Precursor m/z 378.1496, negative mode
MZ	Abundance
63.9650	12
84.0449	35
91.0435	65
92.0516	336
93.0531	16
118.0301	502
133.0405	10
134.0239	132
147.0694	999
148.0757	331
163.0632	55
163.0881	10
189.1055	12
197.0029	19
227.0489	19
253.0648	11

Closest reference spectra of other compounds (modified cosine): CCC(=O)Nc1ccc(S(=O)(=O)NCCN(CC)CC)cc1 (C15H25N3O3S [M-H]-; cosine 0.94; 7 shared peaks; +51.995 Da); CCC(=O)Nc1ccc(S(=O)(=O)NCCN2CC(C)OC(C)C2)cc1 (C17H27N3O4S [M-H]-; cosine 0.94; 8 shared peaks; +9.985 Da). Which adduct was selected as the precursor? [M-H]-. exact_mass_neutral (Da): 379.1566. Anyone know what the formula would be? C18H25N3O4S. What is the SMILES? C1(NS(=O)(=O)c2ccc(NC(=O)CC)cc2)CCN(C(=O)C2CC2)CC1. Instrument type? Bruker timsTOF Pro 2. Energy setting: 60 eV. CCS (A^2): 196.2.
